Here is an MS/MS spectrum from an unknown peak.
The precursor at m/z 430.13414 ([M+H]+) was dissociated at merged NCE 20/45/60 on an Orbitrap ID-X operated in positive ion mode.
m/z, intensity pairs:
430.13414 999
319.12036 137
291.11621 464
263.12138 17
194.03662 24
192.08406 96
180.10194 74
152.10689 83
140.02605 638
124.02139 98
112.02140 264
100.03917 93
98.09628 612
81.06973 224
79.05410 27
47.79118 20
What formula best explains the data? C22H24ClN3O2S
Which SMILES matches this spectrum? O=C(C1CC(=O)N(c2ccc(Cl)cc2)C1)N1CCC(CSc2ccccn2)CC1
